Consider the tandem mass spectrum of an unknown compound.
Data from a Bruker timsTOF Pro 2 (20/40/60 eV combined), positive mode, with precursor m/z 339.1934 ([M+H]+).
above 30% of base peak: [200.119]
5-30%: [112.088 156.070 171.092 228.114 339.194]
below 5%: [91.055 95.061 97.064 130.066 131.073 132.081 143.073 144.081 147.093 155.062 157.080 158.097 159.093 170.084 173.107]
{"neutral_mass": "338.1855", "precursor_ion": "C18H23N6O+", "fragments": "228.114 C13H14N3O+; 200.119 C12H14N3+; 112.088 C5H10N3+", "formula": "C18H22N6O", "rdbe": "11", "groups": "amide; aniline nitrogen; benzene ring; pyrazole", "smiles": "Cc1ccc(-n2nc(NCC(=O)Nc3cc(C)nn3C)cc2C)cc1"}
